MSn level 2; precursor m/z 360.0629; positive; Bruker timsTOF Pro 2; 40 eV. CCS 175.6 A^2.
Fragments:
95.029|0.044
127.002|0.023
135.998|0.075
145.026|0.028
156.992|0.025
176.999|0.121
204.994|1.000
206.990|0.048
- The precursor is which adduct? [M+H]+
- What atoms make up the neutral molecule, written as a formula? C14H12F3N3O3S
- Canonical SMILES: O=C(c1ccc(SC(F)(F)F)cc1)N1CCOCC1c1ncon1
